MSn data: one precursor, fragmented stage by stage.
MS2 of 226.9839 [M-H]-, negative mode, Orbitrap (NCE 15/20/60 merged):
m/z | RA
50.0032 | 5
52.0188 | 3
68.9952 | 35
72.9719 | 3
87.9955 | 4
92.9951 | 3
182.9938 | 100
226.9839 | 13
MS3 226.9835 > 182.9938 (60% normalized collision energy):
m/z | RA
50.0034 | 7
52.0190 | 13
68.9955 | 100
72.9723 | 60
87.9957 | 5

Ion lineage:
C6H3ClF3N2O2- -(CO2)-> C5H3ClF3N2-
1. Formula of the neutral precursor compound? C6H4ClF3N2O2
2. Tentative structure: Cn1nc(C(=O)O)c(Cl)c1C(F)(F)F
